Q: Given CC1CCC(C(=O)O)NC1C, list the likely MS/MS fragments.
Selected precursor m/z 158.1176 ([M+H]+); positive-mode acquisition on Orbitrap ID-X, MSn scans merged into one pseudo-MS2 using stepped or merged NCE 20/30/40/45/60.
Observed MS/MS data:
55.054[37.9],56.049[11.2],65.038[11.3],67.054[34.3],69.070[22.6],80.024[11.1],91.054[28.7],95.085[100.0],112.112[80.9],158.118[84.5].
